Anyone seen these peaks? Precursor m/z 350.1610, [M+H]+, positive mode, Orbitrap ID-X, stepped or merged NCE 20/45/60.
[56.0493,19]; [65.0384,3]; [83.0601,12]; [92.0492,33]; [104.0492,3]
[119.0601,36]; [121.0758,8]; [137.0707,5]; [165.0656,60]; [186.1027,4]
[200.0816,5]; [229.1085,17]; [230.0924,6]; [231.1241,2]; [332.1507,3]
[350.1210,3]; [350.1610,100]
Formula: C19H19N5O2
Fragments: 230.0924 C12H12N3O2+; 200.0816 C11H10N3O+; 121.0758 C7H9N2+; 119.0601 C7H7N2+; 83.0601 C4H7N2+
Smiles: Cc1c(NC(=O)c2cc3c(nn2)CCC3)c(=O)n(-c2ccccc2)n1C
